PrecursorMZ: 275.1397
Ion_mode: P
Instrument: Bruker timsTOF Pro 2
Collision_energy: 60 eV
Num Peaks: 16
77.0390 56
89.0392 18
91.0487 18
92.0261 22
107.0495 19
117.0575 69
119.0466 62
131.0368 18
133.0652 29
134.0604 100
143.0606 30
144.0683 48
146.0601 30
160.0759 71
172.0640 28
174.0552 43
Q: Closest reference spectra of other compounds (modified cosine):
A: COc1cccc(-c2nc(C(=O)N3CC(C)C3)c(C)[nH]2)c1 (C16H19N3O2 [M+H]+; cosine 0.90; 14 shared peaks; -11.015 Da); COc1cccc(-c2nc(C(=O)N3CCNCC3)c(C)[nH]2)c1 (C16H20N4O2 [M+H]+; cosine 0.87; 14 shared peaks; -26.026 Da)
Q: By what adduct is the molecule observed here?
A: [M+H]+
Q: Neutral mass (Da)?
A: 274.1317
Q: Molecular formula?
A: C15H18N2O3
Q: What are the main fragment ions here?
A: 172.0640 C10H8N2O+; 144.0683 C9H8N2+; 143.0606 C9H7N2+; 92.0261 C6H4O+; 77.0390 C6H5+
Q: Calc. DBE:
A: 8
Q: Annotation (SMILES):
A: CCCOC(=O)c1nc(-c2cccc(OC)c2)[nH]c1C
